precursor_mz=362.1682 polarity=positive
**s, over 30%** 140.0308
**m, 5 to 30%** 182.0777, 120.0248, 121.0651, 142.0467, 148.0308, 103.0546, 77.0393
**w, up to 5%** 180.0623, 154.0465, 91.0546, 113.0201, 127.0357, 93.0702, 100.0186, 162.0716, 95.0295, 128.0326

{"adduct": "[M+H]+", "formula": "C19H21F2N3O2", "fragments": "182.0777 C10H10F2N+, 180.0623 C10H8F2N+, 154.0465 C8H6F2N+, 142.0467 C7H6F2N+, 140.0308 C7H4F2N+, 121.0651 C8H9O+, 120.0248 C7H3FN+, 103.0546 C8H7+", "diagnostic_ions": "91.0546 = benzyl/tropylium", "groups": "phenol; aniline nitrogen; urea; benzene ring; pyrrolidine; aryl fluoride", "smiles": "O=C(NCCc1cccc(O)c1)NC1CCN(c2c(F)cccc2F)C1", "instrument": "Bruker timsTOF Pro 2", "collision_energy": "60 eV", "ccs": "178.7"}
